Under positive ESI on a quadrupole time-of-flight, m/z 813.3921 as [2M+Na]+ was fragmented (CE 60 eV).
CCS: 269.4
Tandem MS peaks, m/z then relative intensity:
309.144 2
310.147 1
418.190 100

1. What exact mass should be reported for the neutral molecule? 395.2009
2. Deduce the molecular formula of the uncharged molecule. C23H26FN3O2
3. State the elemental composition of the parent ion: C46H52F2N6NaO4+
